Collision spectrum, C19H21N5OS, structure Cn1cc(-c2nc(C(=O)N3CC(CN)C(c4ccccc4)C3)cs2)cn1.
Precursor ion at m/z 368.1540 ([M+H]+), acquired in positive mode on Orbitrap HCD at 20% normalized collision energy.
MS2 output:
strong (>30%): 368.1528
medium (5-30%): 221.0489 210.0329 209.0491 205.0540 194.0380 160.1119 131.0853
